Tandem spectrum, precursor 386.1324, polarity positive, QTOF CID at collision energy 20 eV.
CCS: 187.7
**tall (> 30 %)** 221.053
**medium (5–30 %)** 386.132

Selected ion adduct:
[M+H]+
Molecular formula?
C20H17F2N3O3
Groups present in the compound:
amide; methoxy; benzene ring; pyrazole; aryl fluoride
Compound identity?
4-[1-(2,4-difluorophenyl)-5-methyl-1H-pyrazole-3-carbonyl]-6-methoxy-3,4-dihydro-2H-1,4-benzoxazine
Annotation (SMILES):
COc1ccc2c(c1)N(C(=O)c1cc(C)n(-c3ccc(F)cc3F)n1)CCO2
